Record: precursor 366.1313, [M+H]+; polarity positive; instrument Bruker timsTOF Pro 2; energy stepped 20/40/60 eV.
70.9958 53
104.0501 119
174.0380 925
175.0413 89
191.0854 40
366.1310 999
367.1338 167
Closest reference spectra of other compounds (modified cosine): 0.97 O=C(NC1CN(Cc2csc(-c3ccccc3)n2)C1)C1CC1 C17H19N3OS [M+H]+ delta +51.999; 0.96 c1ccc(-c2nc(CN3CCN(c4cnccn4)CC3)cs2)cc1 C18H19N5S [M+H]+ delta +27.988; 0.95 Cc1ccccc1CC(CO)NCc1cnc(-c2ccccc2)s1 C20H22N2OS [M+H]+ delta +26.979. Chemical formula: C17H23N3O2S2. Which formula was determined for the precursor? C17H24N3O2S2+. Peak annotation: 174.0380 C10H8NS+. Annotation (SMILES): C1(CNS(C)(=O)=O)CCCN(Cc2csc(-c3ccccc3)n2)C1. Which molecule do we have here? N-({1-[(2-phenyl-1,3-thiazol-4-yl)methyl]piperidin-3-yl}methyl)methanesulfonamide.
